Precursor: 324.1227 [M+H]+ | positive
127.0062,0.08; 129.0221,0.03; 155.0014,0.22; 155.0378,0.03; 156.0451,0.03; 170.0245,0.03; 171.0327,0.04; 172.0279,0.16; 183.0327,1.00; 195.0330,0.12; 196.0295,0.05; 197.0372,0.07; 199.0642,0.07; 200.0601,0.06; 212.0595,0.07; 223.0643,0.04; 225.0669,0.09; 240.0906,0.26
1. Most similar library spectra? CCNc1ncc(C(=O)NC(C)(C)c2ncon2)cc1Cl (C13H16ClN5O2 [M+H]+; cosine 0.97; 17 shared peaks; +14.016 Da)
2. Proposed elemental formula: C14H18ClN5O2
3. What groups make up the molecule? amide, pyridine, aryl chloride
4. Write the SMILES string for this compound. CCNc1ncc(C(=O)NC(C)(C)c2noc(C)n2)cc1Cl
5. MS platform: Bruker timsTOF Pro 2
6. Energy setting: 40 eV
7. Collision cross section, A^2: 183.8
